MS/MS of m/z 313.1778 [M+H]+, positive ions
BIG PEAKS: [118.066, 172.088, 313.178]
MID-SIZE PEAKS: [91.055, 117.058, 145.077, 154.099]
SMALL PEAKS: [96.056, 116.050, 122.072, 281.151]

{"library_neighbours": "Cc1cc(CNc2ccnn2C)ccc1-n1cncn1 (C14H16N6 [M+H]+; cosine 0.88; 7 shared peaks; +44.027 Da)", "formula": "C16H20N6O", "smiles": "COCCn1ccc(NCc2ccc(-n3cncn3)c(C)c2)n1", "instrument": "Bruker timsTOF Pro 2", "collision_energy": "stepped 20/40/60 eV", "ccs": "172.8"}
